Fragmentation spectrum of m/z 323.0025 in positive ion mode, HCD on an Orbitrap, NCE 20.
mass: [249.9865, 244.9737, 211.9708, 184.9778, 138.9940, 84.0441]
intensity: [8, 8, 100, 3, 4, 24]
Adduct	[M+H]+
Formula	C13H11BrN2O3
Fragments	249.9865 C11H9BrNO+, 211.9708 C8H7BrNO+, 84.0441 C4H6NO+
Smiles	O=C1CCC(N2Cc3c(Br)cccc3C2=O)C(=O)N1
